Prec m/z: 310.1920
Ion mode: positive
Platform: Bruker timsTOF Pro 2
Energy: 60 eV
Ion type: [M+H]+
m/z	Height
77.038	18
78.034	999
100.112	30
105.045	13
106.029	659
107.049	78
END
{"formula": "C19H23N3O", "smiles": "n1cccc(C(=O)Nc2ccc(CN3CCCCC3C)cc2)c1", "name": "N-{4-[(2-methylpiperidin-1-yl)methyl]phenyl}pyridine-3-carboxamide"}
